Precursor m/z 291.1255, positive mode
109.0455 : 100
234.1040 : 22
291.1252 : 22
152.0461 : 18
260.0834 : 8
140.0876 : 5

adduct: [M+H]+
neutral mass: 290.1179
formula: C14H15FN4O2
precursor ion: C14H16FN4O2+
fragments: 260.0834 C13H11FN3O2+; 152.0461 C6H6N3O2+; 109.0455 C7H6F+
smiles: COc1cc(NC(=O)N(C)Cc2ccc(F)cc2)ncn1
instrument: Bruker timsTOF Pro 2
collision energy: 20 eV
ccs: 163.3
